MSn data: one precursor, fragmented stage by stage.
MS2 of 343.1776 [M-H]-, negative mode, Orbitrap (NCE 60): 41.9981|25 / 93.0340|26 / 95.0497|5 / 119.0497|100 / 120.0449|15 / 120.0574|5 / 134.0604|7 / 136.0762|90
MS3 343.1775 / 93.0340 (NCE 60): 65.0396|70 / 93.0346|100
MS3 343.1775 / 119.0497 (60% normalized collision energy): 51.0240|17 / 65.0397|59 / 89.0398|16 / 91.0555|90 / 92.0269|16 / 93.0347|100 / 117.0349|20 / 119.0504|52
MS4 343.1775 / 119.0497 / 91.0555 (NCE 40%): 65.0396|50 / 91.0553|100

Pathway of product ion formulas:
C18H23N4O3-, minus C12H18N4O2 gives C6H5O-
C18H23N4O3-, minus C10H16N4O2 gives C8H7O-, minus CO gives C7H7-
Question: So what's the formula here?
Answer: C18H24N4O3
Question: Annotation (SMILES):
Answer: Cc1c(C2OCCC2NC(=O)NC(C)c2cccc(O)c2)cnn1C
